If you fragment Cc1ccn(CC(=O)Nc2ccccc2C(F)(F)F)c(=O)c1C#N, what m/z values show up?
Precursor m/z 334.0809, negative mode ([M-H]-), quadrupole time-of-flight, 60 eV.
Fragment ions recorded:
89.015 0.03 [C5HN2-], 92.050 0.06 [C6H6N-], 104.038 0.03 [C6H4N2-], 104.050 0.05 [C7H6N-]
105.045 0.08 [C6H5N2-], 118.030 0.05 [C7H4NO-], 132.034 0.09, 133.041 1.00 [C7H5N2O-]
Collision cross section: 171.6
